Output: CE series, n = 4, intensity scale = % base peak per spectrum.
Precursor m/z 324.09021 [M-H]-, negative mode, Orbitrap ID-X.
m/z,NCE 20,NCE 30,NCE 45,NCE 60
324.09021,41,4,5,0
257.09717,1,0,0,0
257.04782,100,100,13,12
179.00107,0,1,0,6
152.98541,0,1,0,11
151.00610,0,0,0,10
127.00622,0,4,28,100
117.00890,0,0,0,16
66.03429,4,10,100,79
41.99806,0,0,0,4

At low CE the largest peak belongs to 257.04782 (C14H10ClN2O-); by high CE, 127.00622 (C5H4ClN2-) is largest.
FRAGMENTS	257.04782 C14H10ClN2O-, 152.98541 C6H2ClN2O-, 151.00610 C7H4ClN2-, 127.00622 C5H4ClN2-, 117.00890 C6HN2O-, 66.03429 C4H4N-
FORMULA	C18H16ClN3O
SMILES	O=C(Nc1ccc(Cl)nc1)C(Cc1ccccc1)n1cccc1
